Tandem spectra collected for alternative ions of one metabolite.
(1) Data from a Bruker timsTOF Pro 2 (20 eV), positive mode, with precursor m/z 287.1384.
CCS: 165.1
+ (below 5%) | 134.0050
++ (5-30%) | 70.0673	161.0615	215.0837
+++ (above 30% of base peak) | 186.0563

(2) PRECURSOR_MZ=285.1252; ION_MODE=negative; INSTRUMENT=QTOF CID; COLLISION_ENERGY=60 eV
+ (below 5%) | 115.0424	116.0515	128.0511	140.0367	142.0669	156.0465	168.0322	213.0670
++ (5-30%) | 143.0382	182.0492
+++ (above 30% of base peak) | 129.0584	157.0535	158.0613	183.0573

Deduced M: 286.1311 from 287.1384 as [M+H]+; 286.1325 from 285.1252 as [M-H]-.
Q: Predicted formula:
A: C16H18N2O3
Q: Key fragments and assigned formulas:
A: from the [M-H]- precursor, 183.0573 C11H7N2O-, 182.0492 C11H6N2O-, 158.0613 C10H8NO-, 157.0535 C10H7NO-, 129.0584 C9H7N-
Q: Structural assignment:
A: COCC1CCN1C(=O)c1cnc2cc(C)ccc2c1O
